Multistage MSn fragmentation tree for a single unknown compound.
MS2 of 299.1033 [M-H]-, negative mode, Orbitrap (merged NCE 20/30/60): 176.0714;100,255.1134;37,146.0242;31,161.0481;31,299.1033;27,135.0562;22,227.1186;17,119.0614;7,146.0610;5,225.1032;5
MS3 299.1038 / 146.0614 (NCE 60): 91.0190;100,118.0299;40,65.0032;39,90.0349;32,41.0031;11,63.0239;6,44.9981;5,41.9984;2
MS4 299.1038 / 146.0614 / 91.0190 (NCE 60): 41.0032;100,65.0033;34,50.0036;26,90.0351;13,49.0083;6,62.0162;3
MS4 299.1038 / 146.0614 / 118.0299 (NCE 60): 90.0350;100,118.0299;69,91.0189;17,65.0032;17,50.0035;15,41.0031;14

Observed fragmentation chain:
C16H15N2O4-, minus C7H7NO3 gives C9H8NO-, minus C3H5N gives C6H3O-
C16H15N2O4-, minus C7H7NO3 gives C9H8NO-, minus C2H4 gives C7H4NO-
Formula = C16H16N2O4
Smiles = C(=O)(c1ccc(C(=O)O)cn1)N(C)Cc1cccc(OC)c1
